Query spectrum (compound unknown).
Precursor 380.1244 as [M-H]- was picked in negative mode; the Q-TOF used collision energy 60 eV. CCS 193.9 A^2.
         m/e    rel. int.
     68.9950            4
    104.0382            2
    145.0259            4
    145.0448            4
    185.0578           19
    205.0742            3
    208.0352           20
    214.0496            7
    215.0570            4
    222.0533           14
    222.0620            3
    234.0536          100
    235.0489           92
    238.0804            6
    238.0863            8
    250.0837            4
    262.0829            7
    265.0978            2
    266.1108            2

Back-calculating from [M-H]-, 380.1244 + 1.0073 yields a neutral mass of 381.1317 Da.
Within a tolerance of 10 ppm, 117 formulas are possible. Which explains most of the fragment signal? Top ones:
C18H21F2N3O2S -1.5 ppm, 99%
C14H28N3O3PS2 +1.9 ppm, 98%
C19H25FNO2PS -2.9 ppm, 98%
C18H18F3N3O3 +4.3 ppm, 100%
Peak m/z 68.9950 is consistent with CF3-, a subformula of C18H18F3N3O3 but not of C18H21F2N3O2S.
Top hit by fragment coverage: C18H18F3N3O3 [+4.3 ppm, RDBE 10]
The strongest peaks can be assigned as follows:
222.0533 C12H7F3N-, loss of C6H10N2O3
215.0570 C10H8F3NO-, loss of C8H9N2O2
214.0496 C10H7F3NO-, loss of C8H10N2O2
185.0578 C10H8F3-, loss of C8H9N3O3
145.0259 C7H4F3-, loss of C11H13N3O3
68.9950 CF3-, loss of C17H17N3O3
Candidate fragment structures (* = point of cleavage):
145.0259 *c1cccc(C(F)(F)F)c1
68.9950 *C(F)(F)F
All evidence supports C18H18F3N3O3 with the connectivity C1(C(NC(=O)c2cn(C)c(=O)[nH]c2=O)c2cccc(C(F)(F)F)c2)CCC1.
